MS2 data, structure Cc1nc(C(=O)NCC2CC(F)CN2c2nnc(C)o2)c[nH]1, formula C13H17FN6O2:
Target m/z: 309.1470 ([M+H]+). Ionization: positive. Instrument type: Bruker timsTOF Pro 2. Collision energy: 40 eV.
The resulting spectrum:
253.1102 : 4, 249.1271 : 8, 201.1153 : 55, 185.0887 : 3, 184.0903 : 28, 183.1049 : 28, 163.0985 : 4, 159.1051 : 31, 156.0940 : 9, 144.0701 : 6, 136.0875 : 3, 109.0405 : 100, 102.0726 : 12, 83.0249 : 12, 82.0662 : 15, 81.0459 : 4.
